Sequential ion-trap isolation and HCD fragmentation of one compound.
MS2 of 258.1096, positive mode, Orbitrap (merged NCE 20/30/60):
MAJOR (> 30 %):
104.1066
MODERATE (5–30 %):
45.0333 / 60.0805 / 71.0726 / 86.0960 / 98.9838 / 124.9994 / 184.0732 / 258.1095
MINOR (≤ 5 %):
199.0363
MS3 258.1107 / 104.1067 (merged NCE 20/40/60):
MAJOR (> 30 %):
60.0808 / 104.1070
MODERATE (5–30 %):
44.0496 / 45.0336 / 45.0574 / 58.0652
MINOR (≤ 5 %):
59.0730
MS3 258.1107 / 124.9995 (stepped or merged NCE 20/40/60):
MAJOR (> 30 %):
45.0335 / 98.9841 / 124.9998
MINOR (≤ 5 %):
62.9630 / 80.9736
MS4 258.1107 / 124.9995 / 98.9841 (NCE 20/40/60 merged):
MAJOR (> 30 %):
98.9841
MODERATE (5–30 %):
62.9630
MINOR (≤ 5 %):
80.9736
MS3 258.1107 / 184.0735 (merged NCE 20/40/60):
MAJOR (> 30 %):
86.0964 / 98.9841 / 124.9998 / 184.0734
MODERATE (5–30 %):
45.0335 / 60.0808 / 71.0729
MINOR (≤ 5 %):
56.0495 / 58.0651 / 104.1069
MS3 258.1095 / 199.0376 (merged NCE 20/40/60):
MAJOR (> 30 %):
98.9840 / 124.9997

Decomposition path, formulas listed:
C8H21NO6P+, minus C3H7O5P gives C5H14NO+
C8H21NO6P+, minus C6H15NO2 gives C2H6O4P+, minus C2H2 gives H4O4P+
C8H21NO6P+, minus C3H6O2 gives C5H15NO4P+
C8H21NO6P+, minus C3H9N gives C5H12O6P+
1. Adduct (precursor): [M]+
2. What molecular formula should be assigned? C8H21NO6P+
3. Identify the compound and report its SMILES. C[N+](C)(C)CCOP(=O)(O)OCC(O)CO
4. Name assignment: Choline Alfoscerate
5. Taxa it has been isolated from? Homo sapiens, Caenorhabditis elegans
